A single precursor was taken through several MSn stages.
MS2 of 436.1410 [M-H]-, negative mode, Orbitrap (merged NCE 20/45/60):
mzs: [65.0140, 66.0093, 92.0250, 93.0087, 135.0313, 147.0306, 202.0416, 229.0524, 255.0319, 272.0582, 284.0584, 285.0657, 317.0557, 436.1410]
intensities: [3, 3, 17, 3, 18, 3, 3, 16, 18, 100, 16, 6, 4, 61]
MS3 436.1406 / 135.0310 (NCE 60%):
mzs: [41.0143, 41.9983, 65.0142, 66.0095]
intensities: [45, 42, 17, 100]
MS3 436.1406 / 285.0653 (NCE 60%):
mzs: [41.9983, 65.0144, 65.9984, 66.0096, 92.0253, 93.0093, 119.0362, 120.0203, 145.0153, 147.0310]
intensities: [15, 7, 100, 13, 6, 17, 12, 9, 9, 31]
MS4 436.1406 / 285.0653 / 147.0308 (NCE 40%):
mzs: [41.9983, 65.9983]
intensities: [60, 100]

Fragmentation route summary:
C22H19FN5O4-, minus C17H16FNO3 gives C5H3N4O-
From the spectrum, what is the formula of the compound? C22H20FN5O4
What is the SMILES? COc1ccc(CCNc2ncc3c(=O)n(-c4cccc(F)c4)c(=O)[nH]c3n2)cc1OC
